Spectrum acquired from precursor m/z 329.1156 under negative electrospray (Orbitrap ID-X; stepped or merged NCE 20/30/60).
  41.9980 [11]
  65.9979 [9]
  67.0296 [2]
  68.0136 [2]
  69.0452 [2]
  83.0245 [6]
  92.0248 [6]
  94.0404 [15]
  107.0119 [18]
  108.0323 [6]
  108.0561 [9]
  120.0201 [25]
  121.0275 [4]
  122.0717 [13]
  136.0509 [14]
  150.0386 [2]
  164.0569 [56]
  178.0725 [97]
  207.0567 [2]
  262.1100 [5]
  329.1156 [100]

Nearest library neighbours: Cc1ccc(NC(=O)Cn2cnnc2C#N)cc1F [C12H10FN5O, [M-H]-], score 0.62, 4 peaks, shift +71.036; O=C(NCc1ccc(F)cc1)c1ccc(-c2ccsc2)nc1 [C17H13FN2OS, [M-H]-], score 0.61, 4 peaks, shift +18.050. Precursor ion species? [M-H]-. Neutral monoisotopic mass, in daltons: 330.1241. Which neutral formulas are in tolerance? C20H17F3O (-0.8 ppm), C11H24Cl2N4O3 (+1.0 ppm), C15H15FN6O2 (-3.6 ppm); 30 CHNOPSFCl formulas within 5 ppm. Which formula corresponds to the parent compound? C15H15FN6O2. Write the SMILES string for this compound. CCn1nnc2c(=O)n(CC(=O)NCc3ccc(F)cc3)cnc21.
